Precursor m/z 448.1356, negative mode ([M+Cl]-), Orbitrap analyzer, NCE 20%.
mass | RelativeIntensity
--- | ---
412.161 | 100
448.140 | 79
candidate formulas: C23H27NO4S (+0.3 ppm), C16H27N7O2S2 (-1.4 ppm), C25H29Cl2N (-3.6 ppm); 59 CHNOPSFCl formulas within 5 ppm
formula: C23H27NO4S
precursor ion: C23H27ClNO4S-
fragments: 412.161 C23H26NO4S-
smiles: CC1(CNC(=O)c2cccc(S(=O)(=O)Cc3ccccc3)c2)CCOC1C1CC1
